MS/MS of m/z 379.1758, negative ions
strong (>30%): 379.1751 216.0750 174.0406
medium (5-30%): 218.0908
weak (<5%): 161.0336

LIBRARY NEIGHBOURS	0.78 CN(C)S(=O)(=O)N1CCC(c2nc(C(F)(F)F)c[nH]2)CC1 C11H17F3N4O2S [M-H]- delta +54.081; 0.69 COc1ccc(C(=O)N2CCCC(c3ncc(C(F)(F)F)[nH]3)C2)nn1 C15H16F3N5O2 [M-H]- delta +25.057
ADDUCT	[M-H]-
NEUTRAL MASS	380.1824
CANDIDATE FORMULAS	C19H23F3N4O (+1.8 ppm), C15H30Cl2N6O (-7.2 ppm), C21H26F2O4 (+8.3 ppm), C17H32O7S (-10.0 ppm); 72 CHNOPSFCl formulas within 10 ppm
FORMULA	C19H23F3N4O
PRECURSOR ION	C19H22F3N4O-
FRAGMENTS	218.0908 C9H11F3N3-; 216.0750 C9H9F3N3-; 174.0406 C7H5F3N2-
SMILES	CN(C)Cc1ccccc1C(=O)N1CCCC(c2ncc(C(F)(F)F)[nH]2)C1
INSTRUMENT	Bruker timsTOF Pro 2
COLLISION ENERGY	40 eV
CCS	196.9
